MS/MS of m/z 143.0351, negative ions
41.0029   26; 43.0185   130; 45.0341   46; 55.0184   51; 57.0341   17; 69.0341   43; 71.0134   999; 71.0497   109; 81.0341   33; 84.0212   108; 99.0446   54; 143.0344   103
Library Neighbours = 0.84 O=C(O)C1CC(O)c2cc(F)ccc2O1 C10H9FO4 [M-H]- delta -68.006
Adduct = [M-H]-
Formula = C6H8O4
Fragments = 71.0497 C4H7O-, 71.0134 C3H3O2-, 43.0185 C2H3O-
Class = Lipids and lipid-like molecules > Fatty Acyls > Fatty acid esters
Groups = carboxylic acid, ester
Smiles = CCOC(=O)C=CC(=O)O
Name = Monoethyl
Reported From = Vaccinium macrocarpon
Instrument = Orbitrap ID-X
Collision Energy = NCE 20%
